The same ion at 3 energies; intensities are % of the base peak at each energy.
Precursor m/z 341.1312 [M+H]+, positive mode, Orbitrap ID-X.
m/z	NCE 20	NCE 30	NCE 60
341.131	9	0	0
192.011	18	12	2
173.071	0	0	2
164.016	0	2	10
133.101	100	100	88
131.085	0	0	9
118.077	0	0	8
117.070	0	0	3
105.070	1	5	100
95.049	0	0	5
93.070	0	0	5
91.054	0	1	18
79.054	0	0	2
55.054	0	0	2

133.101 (C10H13+) dominates at low energy and 105.070 (C8H9+) at high energy.
Formula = C19H20N2O2S
Smiles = CC(C)c1ccc(CNC(=O)CSc2nc3ccccc3o2)cc1
